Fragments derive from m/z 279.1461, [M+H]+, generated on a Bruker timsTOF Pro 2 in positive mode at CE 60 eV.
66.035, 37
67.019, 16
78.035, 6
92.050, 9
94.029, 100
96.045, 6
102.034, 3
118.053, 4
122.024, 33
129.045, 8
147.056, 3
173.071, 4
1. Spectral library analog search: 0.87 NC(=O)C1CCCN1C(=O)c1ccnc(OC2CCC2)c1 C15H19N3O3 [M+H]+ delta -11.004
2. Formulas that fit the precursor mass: C13H18N4O3 (+3.4 ppm), C11H20F2N4S (+4.1 ppm), C11H15FN8 (-5.6 ppm), C8H19ClN8O (+6.4 ppm); 14 CHNOPSFCl formulas within 10 ppm
3. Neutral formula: C13H18N4O3
4. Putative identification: N-ethyl-4-(2-oxo-1,2-dihydropyridine-4-carbonyl)piperazine-1-carboxamide
5. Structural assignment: CCNC(=O)N1CCN(C(=O)c2cc[nH]c(=O)c2)CC1
